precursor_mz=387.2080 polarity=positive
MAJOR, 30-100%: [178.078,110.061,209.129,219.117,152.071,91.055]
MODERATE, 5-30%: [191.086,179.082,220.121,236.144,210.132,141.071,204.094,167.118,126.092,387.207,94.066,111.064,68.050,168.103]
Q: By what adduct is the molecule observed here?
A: [M+H]+
Q: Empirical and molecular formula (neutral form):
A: C25H26N2O2
Q: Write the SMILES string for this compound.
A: Cc1noc(C)c1CCC(=O)NCC1CC2c3ccccc3C1c1ccccc12
Q: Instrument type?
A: Bruker timsTOF Pro 2
Q: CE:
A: 40 eV
Q: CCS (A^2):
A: 195.3
